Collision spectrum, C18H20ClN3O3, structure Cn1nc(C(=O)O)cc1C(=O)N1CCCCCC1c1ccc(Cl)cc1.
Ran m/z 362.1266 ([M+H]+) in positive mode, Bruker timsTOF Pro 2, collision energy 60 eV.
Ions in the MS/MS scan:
TALL [above 30% of base peak]: m/z 125.016; 109.040
MEDIUM [5-30%]: m/z 151.032; 169.077; 115.055; 137.035; 116.063; 165.048; 81.045
SHORT [below 5%]: m/z 130.079; 89.039; 203.039; 163.018; 142.066; 163.033
